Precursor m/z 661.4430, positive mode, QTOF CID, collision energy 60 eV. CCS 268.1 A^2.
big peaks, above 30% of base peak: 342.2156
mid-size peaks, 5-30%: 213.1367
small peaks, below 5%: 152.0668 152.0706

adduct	[2M+Na]+
formula	C18H29N3O2
smiles	CCC(COC)NC(=O)N1CCC(CN)(c2ccccc2)CC1
